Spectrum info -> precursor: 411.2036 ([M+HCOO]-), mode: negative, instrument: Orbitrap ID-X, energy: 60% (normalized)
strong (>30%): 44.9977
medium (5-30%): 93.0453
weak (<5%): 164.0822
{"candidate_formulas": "C21H26N4O2 (-0.5 ppm), C14H26N10S (-2.4 ppm), C14H23FN10O (+3.7 ppm); 19 CHNOPSFCl formulas within 5 ppm", "formula": "C21H26N4O2", "rdbe": "11", "smiles": "CCNC(=O)c1ccc(NCc2cccc(C(=O)N3CCCCC3)c2)nc1"}
